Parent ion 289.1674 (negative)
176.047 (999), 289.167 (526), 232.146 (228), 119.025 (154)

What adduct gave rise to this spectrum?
[M-H]-
Formula:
C15H22N4O2
Which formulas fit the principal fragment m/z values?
232.146 C13H18N3O-, 176.047 C8H6N3O2-, 119.025 C6H3N2O-
Rings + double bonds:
7
What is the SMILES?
CNC(=O)c1cccc(NC(=O)N2CCCCCCC2)n1
Library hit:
N-[6-(methylcarbamoyl)pyridin-2-yl]azocane-1-carboxamide
MS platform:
Bruker timsTOF Pro 2
Energy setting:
20 eV
CCS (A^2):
175.5
